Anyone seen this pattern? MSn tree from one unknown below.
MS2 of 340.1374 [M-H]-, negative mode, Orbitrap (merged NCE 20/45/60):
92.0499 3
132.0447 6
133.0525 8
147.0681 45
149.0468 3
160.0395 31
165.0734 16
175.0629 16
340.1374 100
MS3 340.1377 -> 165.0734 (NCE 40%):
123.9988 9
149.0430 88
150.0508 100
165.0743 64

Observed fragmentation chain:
C20H22NO2S- -(C10H9NO2)-> C10H13S-
- Assigned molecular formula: C20H23NO2S
- Structural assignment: CC(=O)Nc1ccc(C(=O)CSc2ccc(C(C)(C)C)cc2)cc1
